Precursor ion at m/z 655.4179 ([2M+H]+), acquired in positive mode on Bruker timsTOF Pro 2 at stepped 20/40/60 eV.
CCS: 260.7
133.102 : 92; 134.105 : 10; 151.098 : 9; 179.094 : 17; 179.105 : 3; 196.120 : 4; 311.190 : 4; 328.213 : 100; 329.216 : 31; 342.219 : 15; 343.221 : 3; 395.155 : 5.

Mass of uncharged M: 327.2059
MolecularFormula: C18H25N5O
What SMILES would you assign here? C1(c2nnc[nH]2)CCN(C(=O)NCc2c(C)cc(C)cc2C)CC1
